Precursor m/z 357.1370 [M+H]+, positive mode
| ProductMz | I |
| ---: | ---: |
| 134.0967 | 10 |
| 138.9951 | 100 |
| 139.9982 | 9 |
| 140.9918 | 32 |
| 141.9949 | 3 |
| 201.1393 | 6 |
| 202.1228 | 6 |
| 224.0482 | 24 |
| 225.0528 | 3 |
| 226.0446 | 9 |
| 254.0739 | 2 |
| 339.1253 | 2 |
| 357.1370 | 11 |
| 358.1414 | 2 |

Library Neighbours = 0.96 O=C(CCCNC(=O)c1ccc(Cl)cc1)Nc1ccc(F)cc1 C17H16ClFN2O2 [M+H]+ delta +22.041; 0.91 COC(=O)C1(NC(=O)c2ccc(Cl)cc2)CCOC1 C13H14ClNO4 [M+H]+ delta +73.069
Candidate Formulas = C20H21ClN2O2 (+1.6 ppm), C10H21F5N4O2S (-2.3 ppm), C14H23ClF2N2O4 (-4.8 ppm), C15H18F6N2O (-7.3 ppm); 81 CHNOPSFCl formulas within 10 ppm
Formula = C20H21ClN2O2
Fragments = 224.0482 C11H11ClNO2+; 202.1228 C13H16NO+; 201.1393 C13H17N2+; 138.9951 C7H4ClO+; 134.0967 C9H12N+
Rdbe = 11
Smiles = O=C(CCCNC(=O)c1ccc(Cl)cc1)Nc1ccc2c(c1)CCC2
Name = 4-[(4-chlorophenyl)formamido]-N-(2,3-dihydro-1H-inden-5-yl)butanamide
Instrument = Bruker timsTOF Pro 2
Collision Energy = 20 eV
Ccs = 196.4
